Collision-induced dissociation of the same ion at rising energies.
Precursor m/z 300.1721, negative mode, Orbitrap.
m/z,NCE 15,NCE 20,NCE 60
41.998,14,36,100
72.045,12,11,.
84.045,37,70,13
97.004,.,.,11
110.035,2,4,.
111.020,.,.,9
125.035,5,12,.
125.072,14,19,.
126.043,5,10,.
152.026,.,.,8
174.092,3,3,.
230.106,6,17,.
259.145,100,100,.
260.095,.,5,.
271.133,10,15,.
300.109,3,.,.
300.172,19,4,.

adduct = [M-H]-
formula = C17H23N3O2
smiles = CCc1onc(C)c1NC(=O)NC(C)c1cc(C)cc(C)c1
